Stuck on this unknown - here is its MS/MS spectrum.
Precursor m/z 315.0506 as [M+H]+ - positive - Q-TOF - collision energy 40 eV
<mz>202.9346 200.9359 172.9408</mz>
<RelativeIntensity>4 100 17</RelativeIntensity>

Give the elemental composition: C13H16BrFN2O. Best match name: {[1-(2-bromo-5-fluorobenzoyl)pyrrolidin-3-yl]methyl}(methyl)amine. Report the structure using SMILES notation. CNCC1CCN(C(=O)c2cc(F)ccc2Br)C1.
